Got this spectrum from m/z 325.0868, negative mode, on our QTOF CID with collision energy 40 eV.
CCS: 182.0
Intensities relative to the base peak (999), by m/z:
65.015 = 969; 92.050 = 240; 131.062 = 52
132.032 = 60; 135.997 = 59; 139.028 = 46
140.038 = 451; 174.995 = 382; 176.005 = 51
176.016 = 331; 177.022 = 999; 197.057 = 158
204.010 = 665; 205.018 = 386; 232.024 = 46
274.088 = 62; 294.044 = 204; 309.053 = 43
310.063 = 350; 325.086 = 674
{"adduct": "[M-H]-", "neutral_losses": "CH3 (a methyl radical) to 310.063; CH5N (methylamine) to 294.044", "formula": "C17H15ClN4O", "smiles": "CN(Cc1ccccn1)C(=O)c1cc(-c2ccc(Cl)cc2)n[nH]1"}
